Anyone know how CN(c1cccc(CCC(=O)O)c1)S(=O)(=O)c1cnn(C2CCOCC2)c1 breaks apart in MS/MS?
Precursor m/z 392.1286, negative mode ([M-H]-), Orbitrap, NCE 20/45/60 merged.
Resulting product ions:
high	215.049 / 392.129
mid	63.962 / 67.030 / 102.973 / 123.068 / 129.984 / 132.081 / 178.087 / 187.030 / 264.080 / 321.128
low	101.965 / 151.087 / 235.054 / 237.069
